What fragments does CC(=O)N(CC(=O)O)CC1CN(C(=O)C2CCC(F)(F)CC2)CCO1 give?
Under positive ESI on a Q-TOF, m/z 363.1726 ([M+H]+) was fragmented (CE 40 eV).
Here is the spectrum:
175.108	100	C7H15N2O3+
301.156	78	C14H22FN2O4+
99.060	63	C6H8F+
100.076	59	C5H10NO+
114.055	33	C5H8NO2+
321.162	27	C14H23F2N2O4+
255.150	23	C13H20FN2O2+
119.067	21	C6H9F2+
275.157	18	C13H21F2N2O2+
217.119	18	C9H17N2O4+
226.124	18	C12H17FNO2+
98.060	17	C5H8NO+
112.076	16	C6H10NO+
212.109	15	C11H15FNO2+
170.098	15
171.111	10	C8H15N2O2+
74.060	9	C3H8NO+
129.102	9	C6H13N2O+
171.082	9
86.060	9	C4H8NO+
CCS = 182.5
